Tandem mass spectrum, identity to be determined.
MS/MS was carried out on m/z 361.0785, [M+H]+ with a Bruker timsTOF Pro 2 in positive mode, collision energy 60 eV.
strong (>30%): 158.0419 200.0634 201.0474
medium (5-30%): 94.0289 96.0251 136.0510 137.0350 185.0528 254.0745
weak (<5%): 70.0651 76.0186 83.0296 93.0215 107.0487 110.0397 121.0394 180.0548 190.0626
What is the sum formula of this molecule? C13H14F2N4O4S
SMILES: CN1CCC(c2nc(-c3cc(OCC(F)F)ccn3)no2)S1(=O)=O
